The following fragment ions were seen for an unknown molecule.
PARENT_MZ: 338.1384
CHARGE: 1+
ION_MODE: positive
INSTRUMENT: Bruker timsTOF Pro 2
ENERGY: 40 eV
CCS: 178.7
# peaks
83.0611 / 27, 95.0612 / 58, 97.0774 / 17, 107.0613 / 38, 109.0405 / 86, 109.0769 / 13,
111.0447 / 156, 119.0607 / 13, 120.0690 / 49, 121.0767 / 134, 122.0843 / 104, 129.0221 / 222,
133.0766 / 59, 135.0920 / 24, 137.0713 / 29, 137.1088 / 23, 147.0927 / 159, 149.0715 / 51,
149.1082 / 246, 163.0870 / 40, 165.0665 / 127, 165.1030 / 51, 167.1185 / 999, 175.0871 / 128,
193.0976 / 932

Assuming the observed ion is [M+H]+, M is 338.1384 - 1.0073 = 337.1311 Da.
formula_candidates=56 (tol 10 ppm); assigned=C15H20ClN5O2; error=+1.7 ppm; rdbe=8
The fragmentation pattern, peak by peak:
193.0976 C10H13N2O2+, loss of C5H8ClN3
175.0871 C10H11N2O+, loss of C5H10ClN3O
167.1185 C9H15N2O+, loss of C6H6ClN3O
149.1082 C9H13N2+, loss of C6H8ClN3O2
129.0221 C5H6ClN2+, loss of C10H15N3O2
121.0767 C7H9N2+, loss of C8H12ClN3O2
111.0447 C6H7O2+, loss of C9H14ClN5
Fragment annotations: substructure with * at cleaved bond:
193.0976 *C(=O)C1CCCOC1c1nccn1C
167.1185 *C1CCCOC1c1nccn1C
129.0221 *Cc1nn(C)cc1Cl
111.0447 *C(=O)C1CCCOC1*
Candidate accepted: Cn1cc(Cl)c(CNC(=O)C2CCCOC2c2nccn2C)n1, C15H20ClN5O2.
